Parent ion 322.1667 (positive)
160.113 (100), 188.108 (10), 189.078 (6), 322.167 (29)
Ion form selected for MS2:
[M+H]+
Neutral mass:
321.1590
Formula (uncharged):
C18H19N5O
Assign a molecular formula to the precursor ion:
C18H20N5O+
Give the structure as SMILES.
CC(C(=O)Nc1ccnc2ccnn12)N1CCc2ccccc2C1
Substance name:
N-{pyrazolo[1,5-a]pyrimidin-7-yl}-2-(1,2,3,4-tetrahydroisoquinolin-2-yl)propanamide
Instrument:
Bruker timsTOF Pro 2
Collision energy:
20 eV
CCS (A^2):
179.9
